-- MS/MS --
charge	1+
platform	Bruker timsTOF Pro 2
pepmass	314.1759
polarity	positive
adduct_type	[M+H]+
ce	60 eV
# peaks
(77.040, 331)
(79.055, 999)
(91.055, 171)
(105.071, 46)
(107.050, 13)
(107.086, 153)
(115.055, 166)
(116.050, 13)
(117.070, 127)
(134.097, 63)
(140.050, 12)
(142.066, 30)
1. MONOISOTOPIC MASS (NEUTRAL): 313.1678
2. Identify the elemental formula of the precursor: C19H24NO3+
3. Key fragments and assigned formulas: 115.055 C9H7+; 107.086 C8H11+; 91.055 C7H7+; 79.055 C6H7+; 77.040 C6H5+
4. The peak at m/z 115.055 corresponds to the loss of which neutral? C10H17NO3
5. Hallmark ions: 77.040 = phenyl
6. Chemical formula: C19H23NO3
7. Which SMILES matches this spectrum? CC(CNC(=O)C1CC2C=CC1CC2)(C(=O)O)c1ccccc1
